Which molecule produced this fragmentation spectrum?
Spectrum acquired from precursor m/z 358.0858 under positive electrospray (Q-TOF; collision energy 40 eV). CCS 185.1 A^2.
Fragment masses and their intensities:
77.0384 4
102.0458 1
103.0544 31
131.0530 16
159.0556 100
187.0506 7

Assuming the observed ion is [M+H]+, M is 358.0858 - 1.0073 = 357.0785 Da.
Formula: C17H15N3O4S, +0.6 ppm, RDBE 12 (one of 112 candidates at 10 ppm).
Observed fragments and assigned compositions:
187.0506 C10H7N2O2+, loss of C7H9NO2S
159.0556 C9H7N2O+, loss of C8H9NO3S
77.0384 C6H5+, loss of C11H11N3O4S; phenyl
Cleavage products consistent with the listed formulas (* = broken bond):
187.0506 *C(=O)Cc1n[nH]c(=O)c2ccccc12
159.0556 *Cc1n[nH]c(=O)c2ccccc12
77.0384 *c1ccc(*)cc1
Output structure CS(=O)(=O)c1ccc(NC(=O)Cc2n[nH]c(=O)c3ccccc23)cc1, formula C17H15N3O4S.
